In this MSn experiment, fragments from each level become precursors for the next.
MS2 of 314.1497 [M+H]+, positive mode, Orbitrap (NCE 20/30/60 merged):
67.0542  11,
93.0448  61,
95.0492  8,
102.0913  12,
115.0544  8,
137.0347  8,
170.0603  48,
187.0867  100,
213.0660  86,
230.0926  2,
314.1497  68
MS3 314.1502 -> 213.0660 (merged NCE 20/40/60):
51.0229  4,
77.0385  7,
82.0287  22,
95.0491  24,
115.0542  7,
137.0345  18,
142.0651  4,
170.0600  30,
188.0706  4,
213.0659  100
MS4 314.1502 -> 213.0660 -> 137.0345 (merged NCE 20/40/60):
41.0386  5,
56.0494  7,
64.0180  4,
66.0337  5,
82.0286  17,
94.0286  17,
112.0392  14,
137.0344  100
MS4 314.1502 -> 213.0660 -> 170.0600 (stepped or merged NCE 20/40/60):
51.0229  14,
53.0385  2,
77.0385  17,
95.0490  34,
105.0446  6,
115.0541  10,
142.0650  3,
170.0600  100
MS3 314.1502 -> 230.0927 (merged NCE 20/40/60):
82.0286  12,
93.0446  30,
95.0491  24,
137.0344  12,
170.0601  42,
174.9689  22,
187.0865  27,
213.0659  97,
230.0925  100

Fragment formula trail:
C17H20N3O3+ -(C5H11NO)-> C12H9N2O2+ -(C6H4)-> C6H5N2O2+
C17H20N3O3+ -(C5H11NO)-> C12H9N2O2+ -(CHNO)-> C11H8NO+
C17H20N3O3+ -(C5H8O)-> C12H12N3O2+
Formula: C17H19N3O3
Smiles: O=C(NCC1CC(O)C1)Nc1cccc(Oc2ccccc2)n1
Name: 1-(6-phenoxypyridin-2-yl)-3-{[(1r,3r)-3-hydroxycyclobutyl]methyl}urea
